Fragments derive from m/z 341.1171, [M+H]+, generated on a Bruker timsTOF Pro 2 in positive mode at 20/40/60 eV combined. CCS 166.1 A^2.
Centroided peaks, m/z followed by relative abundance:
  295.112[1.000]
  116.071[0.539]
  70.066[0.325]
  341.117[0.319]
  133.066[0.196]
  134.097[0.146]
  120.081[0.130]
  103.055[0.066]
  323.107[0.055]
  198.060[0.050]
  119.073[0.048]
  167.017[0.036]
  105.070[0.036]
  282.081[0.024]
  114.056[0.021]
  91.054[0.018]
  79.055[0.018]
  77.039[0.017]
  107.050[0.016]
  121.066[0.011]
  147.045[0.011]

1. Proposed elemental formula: C15H20N2O5S
2. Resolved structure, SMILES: CNS(=O)(=O)c1ccc(CCC(=O)N2CCCC2C(=O)O)cc1
